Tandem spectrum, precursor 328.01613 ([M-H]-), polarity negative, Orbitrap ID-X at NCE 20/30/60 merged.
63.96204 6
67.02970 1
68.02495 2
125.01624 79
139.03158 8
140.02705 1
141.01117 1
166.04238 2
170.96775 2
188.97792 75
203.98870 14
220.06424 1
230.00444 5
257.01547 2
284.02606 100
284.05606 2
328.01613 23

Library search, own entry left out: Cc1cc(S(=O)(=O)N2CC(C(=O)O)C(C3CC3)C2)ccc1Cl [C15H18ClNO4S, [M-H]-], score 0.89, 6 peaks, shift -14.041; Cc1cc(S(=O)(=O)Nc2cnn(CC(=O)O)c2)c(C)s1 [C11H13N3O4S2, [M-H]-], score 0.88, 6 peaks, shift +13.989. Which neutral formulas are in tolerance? C9H14F2N3O2PS2 (+0.3 ppm), C12H12ClN3O4S (-0.9 ppm), C12H15Cl2F2NOS (+4.4 ppm); 50 CHNOPSFCl formulas within 5 ppm. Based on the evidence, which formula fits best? C12H12ClN3O4S. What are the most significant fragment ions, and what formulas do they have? 284.02606 C11H11ClN3O2S-; 188.97792 C7H6ClO2S-; 125.01624 C7H6Cl-. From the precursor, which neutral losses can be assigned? CO2 (carbon dioxide) to 284.02606. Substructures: carboxylic acid; sulfonamide; benzene ring; pyrazole; aryl chloride. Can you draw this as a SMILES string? Cc1cc(Cl)ccc1S(=O)(=O)Nc1cnn(CC(=O)O)c1.
